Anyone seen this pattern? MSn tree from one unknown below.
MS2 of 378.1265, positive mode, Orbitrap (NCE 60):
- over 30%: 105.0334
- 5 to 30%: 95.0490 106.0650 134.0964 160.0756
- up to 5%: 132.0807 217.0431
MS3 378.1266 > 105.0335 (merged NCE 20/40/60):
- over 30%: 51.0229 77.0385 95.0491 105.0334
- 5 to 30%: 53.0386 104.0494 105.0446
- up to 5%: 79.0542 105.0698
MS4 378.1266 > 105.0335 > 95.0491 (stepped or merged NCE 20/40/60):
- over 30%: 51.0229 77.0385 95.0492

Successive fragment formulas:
C21H20N3O2S+ -(C14H15N3OS)-> C7H5O+
- Adduct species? [M+H]+
- Suggest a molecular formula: C21H19N3O2S
- Putative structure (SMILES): O=C(Nc1nc(CC(=O)N2CCCc3ccccc32)cs1)c1ccccc1
